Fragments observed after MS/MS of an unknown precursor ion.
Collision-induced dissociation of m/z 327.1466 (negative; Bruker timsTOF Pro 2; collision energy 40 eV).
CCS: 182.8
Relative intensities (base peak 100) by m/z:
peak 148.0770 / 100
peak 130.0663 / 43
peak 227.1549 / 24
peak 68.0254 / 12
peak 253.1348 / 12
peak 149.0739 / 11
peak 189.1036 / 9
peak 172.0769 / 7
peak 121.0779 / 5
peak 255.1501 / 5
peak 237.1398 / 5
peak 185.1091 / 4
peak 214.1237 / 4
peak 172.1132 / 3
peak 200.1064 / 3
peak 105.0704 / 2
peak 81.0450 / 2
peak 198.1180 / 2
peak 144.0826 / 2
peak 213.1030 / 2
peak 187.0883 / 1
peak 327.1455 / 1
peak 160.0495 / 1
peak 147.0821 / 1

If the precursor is [M-H]-, then M = 327.1466 + 1.0073 = 328.1539 Da.
45 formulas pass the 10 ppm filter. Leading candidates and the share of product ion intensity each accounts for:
C17H20N4O3 +1.0 ppm, 100%
C14H21FN4O4 -2.5 ppm, 100%
C11H21N8O2P +4.2 ppm, 100%
Coverage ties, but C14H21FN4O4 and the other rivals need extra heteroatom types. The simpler C17H20N4O3 is right (+1.0 ppm; RDBE 10).
Assign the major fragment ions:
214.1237 C14H16NO-, loss of C3H3N3O2
172.0769 C11H10NO-, loss of C6H9N3O2
149.0739 C8H9N2O-, loss of C9H10N2O2
148.0770 C9H10NO-, loss of C8H9N3O2
130.0663 C9H8N-, loss of C8H11N3O3
121.0779 C7H9N2-, loss of C10H10N2O3
68.0254 C2H2N3-, loss of C15H17NO3
With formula C17H20N4O3, the structure that explains the spectrum is O=C(NC1CC(C(=O)O)CC1n1ccnn1)c1cc(C)cc(C)c1.
